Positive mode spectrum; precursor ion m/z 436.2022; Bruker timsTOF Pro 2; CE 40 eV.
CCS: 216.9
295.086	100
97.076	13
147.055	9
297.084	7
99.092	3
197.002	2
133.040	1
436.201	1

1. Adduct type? [M+H]+
2. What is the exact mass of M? 435.1940
3. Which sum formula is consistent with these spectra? C20H29N5O4S
4. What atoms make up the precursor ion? C20H30N5O4S+
5. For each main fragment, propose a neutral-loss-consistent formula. 99.092 C5H11N2+; 97.076 C5H9N2+
6. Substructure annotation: amide; tertiary amine; sulfonamide; benzene ring; piperidine; piperazine; imidazole
7. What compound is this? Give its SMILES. CC1CC(C)CN(C(=O)CN2CCN(S(=O)(=O)c3ccc4[nH]c(=O)[nH]c4c3)CC2)C1
8. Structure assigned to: 5-({4-[2-(3,5-dimethylpiperidin-1-yl)-2-oxoethyl]piperazin-1-yl}sulfonyl)-2,3-dihydro-1H-1,3-benzodiazol-2-one
